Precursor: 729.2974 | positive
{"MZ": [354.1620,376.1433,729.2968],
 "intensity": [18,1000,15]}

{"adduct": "[2M+Na]+", "formula": "C20H20FN3O2", "fragments": "376.1433 C20H20FN3NaO2+", "instrument": "Bruker timsTOF Pro 2", "collision_energy": "20 eV", "ccs": "254.9"}
